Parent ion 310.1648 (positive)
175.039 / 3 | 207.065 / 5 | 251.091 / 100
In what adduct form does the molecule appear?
[M]+
Predicted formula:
C16H24NO5+
Can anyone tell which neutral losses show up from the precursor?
C3H9N (trimethylamine) to 251.091
npclassifier:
Shikimates and Phenylpropanoids / Phenylpropanoids (C6-C3)
Proposed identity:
sinapine iodide
Any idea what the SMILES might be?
COc1cc(C=CC(=O)OCC[N+](C)(C)C)cc(OC)c1O
Typical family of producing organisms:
Brassicaceae
Instrument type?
Orbitrap ID-X
CE:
NCE 30
